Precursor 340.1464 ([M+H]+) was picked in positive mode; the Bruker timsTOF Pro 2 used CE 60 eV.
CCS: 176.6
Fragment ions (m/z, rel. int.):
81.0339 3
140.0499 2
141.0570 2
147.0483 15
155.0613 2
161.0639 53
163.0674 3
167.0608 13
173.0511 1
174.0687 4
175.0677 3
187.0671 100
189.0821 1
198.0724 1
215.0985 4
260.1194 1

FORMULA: C19H18FN3O2
SMILES: c12cccc(F)c1nccc2N1CCCC1C(=O)NCc1ccco1
